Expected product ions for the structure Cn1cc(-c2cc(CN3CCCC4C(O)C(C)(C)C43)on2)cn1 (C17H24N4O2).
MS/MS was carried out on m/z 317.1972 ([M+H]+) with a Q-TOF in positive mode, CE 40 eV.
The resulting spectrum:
98.0968:100 168.1388:31 70.0651:16 96.0812:15 162.0665:11 150.1286:7 134.0718:6 93.0700:4 108.0561:4 71.0494:4 138.1287:2 119.0615:2 83.0727:2 82.0656:2
Collision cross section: 180.7
